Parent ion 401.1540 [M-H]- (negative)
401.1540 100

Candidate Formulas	C21H26N2O4S (-0.1 ppm), C29H22O2 (-1.7 ppm), C17H29ClF2O6 (-2.0 ppm), C22H22N6S (-3.5 ppm), C19H31O5PS (-4.2 ppm); 70 CHNOPSFCl formulas within 5 ppm
Formula	C21H26N2O4S
Precursor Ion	C21H25N2O4S-
Instrument	Orbitrap ID-X
Collision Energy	20% (normalized)
